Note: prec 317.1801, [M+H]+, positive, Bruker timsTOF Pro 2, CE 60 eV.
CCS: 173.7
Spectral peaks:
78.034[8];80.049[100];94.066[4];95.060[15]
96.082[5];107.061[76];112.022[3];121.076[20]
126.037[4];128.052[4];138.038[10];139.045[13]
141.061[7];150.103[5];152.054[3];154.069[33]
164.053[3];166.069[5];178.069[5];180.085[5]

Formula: C17H24N4S
Smiles: s1cc(C(C)C)nc1C1CCCN(Cc2ccnc(N)c2)C1
